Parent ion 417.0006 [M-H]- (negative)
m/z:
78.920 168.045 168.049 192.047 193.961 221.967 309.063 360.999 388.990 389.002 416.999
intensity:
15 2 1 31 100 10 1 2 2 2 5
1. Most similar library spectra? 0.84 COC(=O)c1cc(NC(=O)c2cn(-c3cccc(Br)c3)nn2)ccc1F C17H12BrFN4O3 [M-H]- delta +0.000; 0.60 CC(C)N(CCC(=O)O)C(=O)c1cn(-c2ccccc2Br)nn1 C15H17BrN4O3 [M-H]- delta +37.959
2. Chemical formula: C17H12BrFN4O3
3. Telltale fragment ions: 78.920 = bromide
4. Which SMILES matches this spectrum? COC(=O)c1cc(NC(=O)c2cn(-c3ccccc3Br)nn2)ccc1F
5. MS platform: Bruker timsTOF Pro 2
6. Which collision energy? 20 eV
7. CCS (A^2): 193.7
